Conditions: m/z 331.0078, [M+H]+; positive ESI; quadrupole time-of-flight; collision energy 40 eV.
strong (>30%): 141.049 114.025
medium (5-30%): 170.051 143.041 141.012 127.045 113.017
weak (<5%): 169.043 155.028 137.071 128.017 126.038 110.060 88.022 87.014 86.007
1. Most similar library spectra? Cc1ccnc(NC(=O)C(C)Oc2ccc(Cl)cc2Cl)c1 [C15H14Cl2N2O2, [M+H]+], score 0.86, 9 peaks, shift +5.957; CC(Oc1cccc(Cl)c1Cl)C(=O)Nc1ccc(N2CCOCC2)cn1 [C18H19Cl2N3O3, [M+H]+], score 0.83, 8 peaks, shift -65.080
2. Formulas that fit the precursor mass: C8H9ClF2N4O4S (+1.3 ppm), C13H12Cl2N2O2S (+2.6 ppm), C11H5ClF6N2O (+3.2 ppm), C9H2ClF3N8O (+4.0 ppm), C13H5F3O7 (+5.4 ppm); 114 CHNOPSFCl formulas within 10 ppm
3. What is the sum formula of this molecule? C13H12Cl2N2O2S
4. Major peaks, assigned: 170.051 C7H10N2OS+; 141.049 C6H9N2S+; 141.012 C5H5N2OS+; 114.025 C4H6N2S+; 113.017 C4H5N2S+
5. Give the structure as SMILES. Cc1ncsc1NC(=O)C(C)Oc1ccc(Cl)cc1Cl
